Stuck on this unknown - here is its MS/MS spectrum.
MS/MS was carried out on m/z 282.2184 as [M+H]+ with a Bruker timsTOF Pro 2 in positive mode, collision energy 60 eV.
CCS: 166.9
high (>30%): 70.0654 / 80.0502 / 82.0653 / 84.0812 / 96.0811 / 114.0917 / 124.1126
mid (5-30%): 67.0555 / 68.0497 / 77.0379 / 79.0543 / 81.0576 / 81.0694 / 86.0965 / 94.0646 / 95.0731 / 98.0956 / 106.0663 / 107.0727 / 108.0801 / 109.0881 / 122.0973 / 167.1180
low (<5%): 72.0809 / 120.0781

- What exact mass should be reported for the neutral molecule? 281.2103
- Write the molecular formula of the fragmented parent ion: C15H28N3O2+
- For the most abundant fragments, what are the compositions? 124.1126 C8H14N+; 114.0917 C6H12NO+; 96.0811 C6H10N+; 80.0502 C5H6N+; 70.0654 C4H8N+
- What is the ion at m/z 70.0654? C4H8N+
- Single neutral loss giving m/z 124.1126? C7H14N2O2
- Fingerprint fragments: 84.0812 = tetrahydropyridinium (piperidine type)
- What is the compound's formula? C15H27N3O2
- Degrees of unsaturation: 4
- Can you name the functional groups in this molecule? amide, alcohol, tertiary amine, piperidine
- Top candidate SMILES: O=C(CN(CCO)C1CC1)NC1CCN(C2CC2)CC1
